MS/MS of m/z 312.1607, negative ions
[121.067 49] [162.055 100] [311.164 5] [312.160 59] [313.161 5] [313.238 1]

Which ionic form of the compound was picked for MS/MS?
[M-H]-
Formula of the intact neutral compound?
C19H23NO3
Which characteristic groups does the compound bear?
amide, phenol, benzene ring
Inferred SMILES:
CCc1cc(O)ccc1NC(=O)CCOc1ccc(C)cc1C
Which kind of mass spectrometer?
Bruker timsTOF Pro 2
Which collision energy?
20 eV
CCS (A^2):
189.5
